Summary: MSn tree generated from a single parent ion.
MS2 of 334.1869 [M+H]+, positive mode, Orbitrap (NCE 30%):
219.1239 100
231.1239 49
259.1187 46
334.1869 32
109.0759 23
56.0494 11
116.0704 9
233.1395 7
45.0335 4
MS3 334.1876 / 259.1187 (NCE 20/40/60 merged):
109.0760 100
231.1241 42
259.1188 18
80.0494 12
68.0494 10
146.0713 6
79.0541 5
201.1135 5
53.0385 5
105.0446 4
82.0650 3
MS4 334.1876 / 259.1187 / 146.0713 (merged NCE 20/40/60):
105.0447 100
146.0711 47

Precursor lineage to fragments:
C16H24N5O3+, minus C3H9NO gives C13H15N4O2+, minus C5H7NO2 gives C8H8N3+
{"formula": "C16H23N5O3", "smiles": "Cc1cc(C)n(-c2nc(CC)cc(=O)n2CC(=O)NCCOC)n1"}
